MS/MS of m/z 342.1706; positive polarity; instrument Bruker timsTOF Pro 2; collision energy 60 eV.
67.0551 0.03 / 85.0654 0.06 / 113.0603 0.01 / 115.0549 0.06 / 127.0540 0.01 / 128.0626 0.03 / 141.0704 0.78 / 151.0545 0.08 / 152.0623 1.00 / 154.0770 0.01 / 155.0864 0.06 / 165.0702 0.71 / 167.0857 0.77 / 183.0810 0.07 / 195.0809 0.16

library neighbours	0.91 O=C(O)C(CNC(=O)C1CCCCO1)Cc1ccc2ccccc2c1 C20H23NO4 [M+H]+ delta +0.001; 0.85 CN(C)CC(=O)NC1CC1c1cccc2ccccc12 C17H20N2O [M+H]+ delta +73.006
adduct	[M+H]+
formula	C20H23NO4
rdbe	10
groups	carboxylic acid; amide; benzene ring
smiles	O=C(O)C(CNC(=O)C1CCCOC1)Cc1ccc2ccccc2c1
